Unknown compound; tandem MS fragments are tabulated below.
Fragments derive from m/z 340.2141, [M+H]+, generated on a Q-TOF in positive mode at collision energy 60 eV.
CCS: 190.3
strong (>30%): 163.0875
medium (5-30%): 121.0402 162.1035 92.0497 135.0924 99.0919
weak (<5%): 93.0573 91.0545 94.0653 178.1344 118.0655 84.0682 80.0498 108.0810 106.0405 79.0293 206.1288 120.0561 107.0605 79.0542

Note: [M+H]+ assumed; M = 340.2141 - 1.0073 = 339.2068 Da.
Candidates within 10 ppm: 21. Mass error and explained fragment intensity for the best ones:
C16H26FN5O2 -0.7 ppm, 100%
C17H30N3O2P -2.2 ppm, 100%
C19H25N5O +2.7 ppm, 100%
Result: C19H25N5O (+2.7 ppm, RDBE 10). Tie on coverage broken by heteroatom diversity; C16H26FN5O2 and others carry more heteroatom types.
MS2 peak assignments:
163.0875 C9H11N2O+, loss of C10H15N3
162.1035 C9H12N3+, loss of C10H14N2O
135.0924 C8H11N2+, loss of C11H15N3O
121.0402 C6H5N2O+, loss of C13H21N3
99.0919 C5H11N2+, loss of C14H15N3O
93.0573 C6H7N+, loss of C13H19N4O
92.0497 C6H6N+, loss of C13H20N4O
Fragment-to-structure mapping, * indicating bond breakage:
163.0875 *C(=O)c1[nH]nc2c1CC(C)CC2
135.0924 *c1[nH]nc2c1CC(C)CC2
99.0919 *CN1CCN(*)CC1
93.0573 *Cc1ccccn1
Structure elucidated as CC1CCc2n[nH]c(C(=O)N3CCN(Cc4ccccn4)CC3)c2C1; its formula is C19H25N5O.
